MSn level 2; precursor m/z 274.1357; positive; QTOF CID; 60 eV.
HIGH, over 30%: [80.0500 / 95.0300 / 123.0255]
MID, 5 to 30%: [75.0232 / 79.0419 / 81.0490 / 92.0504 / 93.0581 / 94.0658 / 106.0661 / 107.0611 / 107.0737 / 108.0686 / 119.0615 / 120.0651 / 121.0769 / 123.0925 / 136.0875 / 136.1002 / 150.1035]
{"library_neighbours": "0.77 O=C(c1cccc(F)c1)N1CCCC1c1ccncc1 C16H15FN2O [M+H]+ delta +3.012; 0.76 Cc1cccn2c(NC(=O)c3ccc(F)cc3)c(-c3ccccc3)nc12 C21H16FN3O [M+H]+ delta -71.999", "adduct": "[M+H]+", "formula": "C15H16FN3O", "groups": "amide, benzene ring, pyridine, aryl fluoride", "smiles": "CN(C)c1cc(CNC(=O)c2ccc(F)cc2)ccn1"}
